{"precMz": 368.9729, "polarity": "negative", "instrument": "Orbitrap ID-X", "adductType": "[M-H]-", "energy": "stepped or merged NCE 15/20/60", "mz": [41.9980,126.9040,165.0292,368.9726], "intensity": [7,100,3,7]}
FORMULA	C13H11IN2O3
DIAGNOSTIC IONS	126.9040 = iodide; 41.9980 = cyanate
CLASS	Benzenoids > Benzene and substituted derivatives > Benzoic acids and derivatives
SMILES	Cc1occc1C(=O)NNC(=O)c1ccccc1I
NAME	N'-(2-iodobenzoyl)-2-methyl-3-furohydrazide
